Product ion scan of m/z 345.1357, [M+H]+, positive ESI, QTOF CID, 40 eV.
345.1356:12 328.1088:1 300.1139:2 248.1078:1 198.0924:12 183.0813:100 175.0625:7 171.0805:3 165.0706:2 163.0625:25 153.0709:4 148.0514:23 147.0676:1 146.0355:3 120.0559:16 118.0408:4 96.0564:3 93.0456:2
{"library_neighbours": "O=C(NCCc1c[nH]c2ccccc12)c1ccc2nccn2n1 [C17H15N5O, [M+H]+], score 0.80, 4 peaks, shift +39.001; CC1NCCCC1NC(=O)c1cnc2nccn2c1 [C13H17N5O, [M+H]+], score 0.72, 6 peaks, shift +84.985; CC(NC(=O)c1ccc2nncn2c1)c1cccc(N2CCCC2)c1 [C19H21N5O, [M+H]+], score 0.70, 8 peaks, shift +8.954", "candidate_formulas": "C9H18F6N4O3 (+0.3 ppm), C20H16N4O2 (+3.2 ppm), C14H24ClF3N2S (-4.8 ppm), C17H20ClF3N2 (+5.0 ppm), C14H21FN4O3S (-9.9 ppm); 71 CHNOPSFCl formulas within 10 ppm", "formula": "C20H16N4O2", "smiles": "O=C(NCc1ccc(-c2ccc(O)cc2)cc1)c1ccc2nncn2c1"}
